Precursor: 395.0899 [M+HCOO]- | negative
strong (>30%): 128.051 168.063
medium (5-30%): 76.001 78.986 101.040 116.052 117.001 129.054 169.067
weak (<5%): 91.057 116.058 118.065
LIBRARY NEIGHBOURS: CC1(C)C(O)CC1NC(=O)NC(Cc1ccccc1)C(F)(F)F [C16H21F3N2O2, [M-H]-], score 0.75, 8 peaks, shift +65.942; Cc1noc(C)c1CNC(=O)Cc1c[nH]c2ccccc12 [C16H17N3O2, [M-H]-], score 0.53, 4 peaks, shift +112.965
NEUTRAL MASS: 350.0912
FORMULA: C14H17F3N2O3S
FRAGMENTS: 168.063 C9H8F2N-; 128.051 C9H6N-; 118.065 C8H8N-; 117.001 C4H5O2S-; 101.040 C8H5-; 78.986 CH3O2S-; 76.001 C2F2N-
NAME: 3-(1,1-dioxo-1lambda6-thiolan-3-yl)-1-(1,1,1-trifluoro-3-phenylpropan-2-yl)urea
SMILES: N(C(=O)NC1CCS(=O)(=O)C1)C(Cc1ccccc1)C(F)(F)F
INSTRUMENT: Bruker timsTOF Pro 2
COLLISION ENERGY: 60 eV
CCS: 179.8
